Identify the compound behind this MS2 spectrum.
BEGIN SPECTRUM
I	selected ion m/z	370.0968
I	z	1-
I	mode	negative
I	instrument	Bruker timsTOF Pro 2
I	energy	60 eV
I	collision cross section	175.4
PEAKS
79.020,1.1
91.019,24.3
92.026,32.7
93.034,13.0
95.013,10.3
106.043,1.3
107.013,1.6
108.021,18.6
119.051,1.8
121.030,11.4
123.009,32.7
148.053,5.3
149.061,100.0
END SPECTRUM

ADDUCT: [M-H]-
FORMULA: C16H21NO7S
NAME: 1-(3,4-dihydro-2H-1,5-benzodioxepine-6-sulfonyl)-2-(methoxymethyl)pyrrolidine-2-carboxylic acid
SMILES: COCC1(C(=O)O)CCCN1S(=O)(=O)c1cccc2c1OCCCO2
